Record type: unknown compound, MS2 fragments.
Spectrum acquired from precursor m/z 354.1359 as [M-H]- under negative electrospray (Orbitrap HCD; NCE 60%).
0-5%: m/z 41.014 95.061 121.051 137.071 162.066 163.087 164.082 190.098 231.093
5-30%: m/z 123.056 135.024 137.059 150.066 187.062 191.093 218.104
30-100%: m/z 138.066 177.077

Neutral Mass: 355.1445
Precursor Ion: C18H17FN5O2-
Fragments: 218.104 C10H12N5O-; 191.093 C9H11N4O-; 187.062 C9H7N4O-; 138.066 C6H8N3O-; 137.059 C6H7N3O-; 123.056 C6H7N2O-
Formula: C18H18FN5O2
Rdbe: 12
Groups: amide; benzene ring; pyrazole; pyrimidine; aryl fluoride
Smiles: Cc1cc(NC(=O)Cc2ccc(F)cc2)n(-c2nc(=O)c(C)c(C)[nH]2)n1
